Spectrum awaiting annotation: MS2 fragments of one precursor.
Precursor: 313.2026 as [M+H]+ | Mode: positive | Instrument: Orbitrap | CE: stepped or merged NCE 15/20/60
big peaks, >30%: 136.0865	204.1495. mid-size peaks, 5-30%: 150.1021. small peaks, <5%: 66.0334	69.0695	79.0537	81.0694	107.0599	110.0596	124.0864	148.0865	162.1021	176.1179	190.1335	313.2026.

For [M+H]+ the neutral molecule weighs 313.2026 - 1.0073 = 312.1953.
Mass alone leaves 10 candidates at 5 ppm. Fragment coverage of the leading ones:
C18H24N4O +1.0 ppm, 100%
C8H22F2N10O +2.3 ppm, 8%
C15H25FN4O2 -2.7 ppm, 100%
C16H29N2O2P -4.3 ppm, 8%
C8H25FN10S -4.9 ppm, 8%
Candidate C18H24N4O preferred (+1.0 ppm, RDBE 9); candidates such as C15H25FN4O2 achieve the same coverage only with more heteroatom kinds.
Annotated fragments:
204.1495 C12H18N3+, loss of C6H7NO
176.1179 C10H14N3+, loss of C8H11NO
150.1021 C8H12N3+, loss of C10H13NO
136.0865 C7H10N3+, loss of C11H15NO
69.0695 C5H9+, loss of C13H16N4O
For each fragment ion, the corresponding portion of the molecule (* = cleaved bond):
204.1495 *CC1CCN(c2ncnc(C)c2C)CC1
In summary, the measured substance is Cc1cc(OCC2CCN(c3ncnc(C)c3C)CC2)ccn1, of composition C18H24N4O.
